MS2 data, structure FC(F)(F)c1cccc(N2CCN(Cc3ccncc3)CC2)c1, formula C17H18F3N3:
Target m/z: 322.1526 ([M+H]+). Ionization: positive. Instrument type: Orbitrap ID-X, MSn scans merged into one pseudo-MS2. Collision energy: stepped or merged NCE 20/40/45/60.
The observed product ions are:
tall [above 30% of base peak]: 188.0682 [C9H9F3N+]	322.1526 [C17H19F3N3+] | medium [5-30%]: 118.0651 [C8H8N+]	119.0729 [C8H9N+]	127.0353 [C7H5F2+]	145.0259 [C7H4F3+]	172.0369 [C8H5F3N+]	173.0448 [C8H6F3N+] | short [below 5%]: 80.0492 [C5H6N+]	91.0542	148.0556 [C9H7FN+]	230.1027 [C11H13F3N2+]
